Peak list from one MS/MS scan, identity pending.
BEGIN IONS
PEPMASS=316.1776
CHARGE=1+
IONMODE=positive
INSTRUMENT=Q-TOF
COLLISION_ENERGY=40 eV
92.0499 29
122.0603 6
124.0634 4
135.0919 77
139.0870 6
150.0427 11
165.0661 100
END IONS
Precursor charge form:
[M+H]+
Which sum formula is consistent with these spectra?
C16H21N5O2
Deduced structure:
COc1ccc(C)nc1NC(=O)NCc1cc(C2CC2)n(C)n1
